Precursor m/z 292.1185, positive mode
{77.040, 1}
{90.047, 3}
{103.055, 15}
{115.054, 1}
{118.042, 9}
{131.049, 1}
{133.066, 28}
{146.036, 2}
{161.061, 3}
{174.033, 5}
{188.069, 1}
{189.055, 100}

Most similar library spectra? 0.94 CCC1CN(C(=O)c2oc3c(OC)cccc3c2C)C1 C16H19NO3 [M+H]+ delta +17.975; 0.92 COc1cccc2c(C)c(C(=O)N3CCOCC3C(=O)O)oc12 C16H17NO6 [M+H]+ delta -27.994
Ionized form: [M+H]+
Write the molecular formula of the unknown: C15H17NO5
Fragmentation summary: 189.055 C11H9O3+, 161.061 C10H9O2+, 133.066 C9H9O+, 118.042 C8H6O+, 103.055 C8H7+
RDBE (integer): 8
Which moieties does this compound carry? ester; amide; methoxy; benzene ring; furan
Which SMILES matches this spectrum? Cc1c(C(=O)NC(C)C(=O)OC)oc2c(OC)cccc12
Instrument: Bruker timsTOF Pro 2
Energy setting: 40 eV
Collision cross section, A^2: 167.0
